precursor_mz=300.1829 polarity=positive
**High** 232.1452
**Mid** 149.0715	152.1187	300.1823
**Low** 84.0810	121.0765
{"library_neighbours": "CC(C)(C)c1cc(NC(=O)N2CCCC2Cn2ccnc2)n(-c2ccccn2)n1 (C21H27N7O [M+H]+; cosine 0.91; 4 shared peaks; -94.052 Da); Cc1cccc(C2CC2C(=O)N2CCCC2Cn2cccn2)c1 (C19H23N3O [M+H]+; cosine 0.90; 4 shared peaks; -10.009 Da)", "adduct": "[M+H]+", "candidate_formulas": "C16H21N5O (+3.4 ppm), C11H21F4N5 (+7.7 ppm), C13H25N5OS (-7.9 ppm); 15 CHNOPSFCl formulas within 10 ppm", "formula": "C16H21N5O", "smiles": "Cn1cc(C2CC2C(=O)N2CCCC2Cn2cccn2)cn1", "instrument": "Bruker timsTOF Pro 2", "collision_energy": "20 eV", "ccs": "176.9"}
